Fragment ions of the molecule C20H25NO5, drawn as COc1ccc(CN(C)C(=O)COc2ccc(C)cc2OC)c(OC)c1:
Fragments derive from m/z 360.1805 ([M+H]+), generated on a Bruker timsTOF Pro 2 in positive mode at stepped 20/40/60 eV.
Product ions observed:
77.039	5	C6H5+
78.046	3	C6H6+
91.055	13	C7H7+
121.066	39	C8H9O+
151.076	100	C9H11O2+
